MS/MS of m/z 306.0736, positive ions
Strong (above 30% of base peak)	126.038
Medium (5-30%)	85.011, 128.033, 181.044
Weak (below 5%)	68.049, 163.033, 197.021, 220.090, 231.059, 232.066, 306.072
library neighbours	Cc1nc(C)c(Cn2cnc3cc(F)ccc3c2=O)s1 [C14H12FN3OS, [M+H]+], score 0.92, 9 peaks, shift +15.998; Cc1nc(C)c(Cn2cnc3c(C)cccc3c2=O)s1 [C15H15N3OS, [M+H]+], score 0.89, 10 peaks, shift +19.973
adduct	[M+H]+
candidate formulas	C11H16NO7P (-0.4 ppm), C8H14F3N3O4S (+2.0 ppm), C14H15N3OS2 (+2.2 ppm), C9H17ClFNO7 (-4.7 ppm), C7H20N3O4PS2 (+10.0 ppm); 61 CHNOPSFCl formulas within 10 ppm
formula	C14H15N3OS2
fragments	181.044 C8H9N2OS+, 163.033 C8H7N2S+, 126.038 C6H8NS+
smiles	CCc1cc2c(=O)n(Cc3sc(C)nc3C)cnc2s1
instrument	Bruker timsTOF Pro 2
collision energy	40 eV
ccs	173.4
